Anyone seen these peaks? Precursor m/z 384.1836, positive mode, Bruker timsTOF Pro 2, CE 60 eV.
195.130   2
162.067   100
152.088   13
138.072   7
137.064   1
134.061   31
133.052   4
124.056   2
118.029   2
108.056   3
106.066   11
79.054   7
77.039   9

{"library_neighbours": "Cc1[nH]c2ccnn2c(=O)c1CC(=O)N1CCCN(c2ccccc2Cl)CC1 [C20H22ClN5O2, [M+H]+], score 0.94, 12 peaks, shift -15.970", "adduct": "[M+H]+", "formula": "C20H22FN5O2", "diagnostic_ions": "77.039 = phenyl", "smiles": "Cc1[nH]c2ccnn2c(=O)c1CC(=O)N1CCN(c2ccccc2F)CC1C"}
